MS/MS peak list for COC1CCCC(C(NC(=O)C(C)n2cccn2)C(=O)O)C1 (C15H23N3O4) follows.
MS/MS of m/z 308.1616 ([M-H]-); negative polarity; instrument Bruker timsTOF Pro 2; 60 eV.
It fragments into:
| Ion m/z | Abund |
| ----- | ----- |
| 65.014 | 6 |
| 67.030 | 100 |
| 80.037 | 2 |
| 93.046 | 3 |
| 111.055 | 2 |
| 137.060 | 2 |
| 154.088 | 20 |
| 163.125 | 2 |
| 164.108 | 4 |
| 186.114 | 18 |
Collision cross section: 176.8
